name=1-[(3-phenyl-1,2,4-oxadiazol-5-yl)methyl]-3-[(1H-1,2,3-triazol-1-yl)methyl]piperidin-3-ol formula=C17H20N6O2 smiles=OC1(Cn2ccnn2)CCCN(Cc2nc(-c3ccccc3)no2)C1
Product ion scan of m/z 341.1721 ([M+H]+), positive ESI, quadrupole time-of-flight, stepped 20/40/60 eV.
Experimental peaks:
(96.082 9) "C6H10N+"
(98.061 5) "C5H8NO+"
(110.097 4) "C7H12N+"
(112.077 4) "C6H10NO+"
(126.092 6) "C7H12NO+"
(167.119 3)
(195.126 100) "C9H15N4O+"
(341.173 8) "C17H21N6O2+"
Ion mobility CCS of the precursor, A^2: 175.3
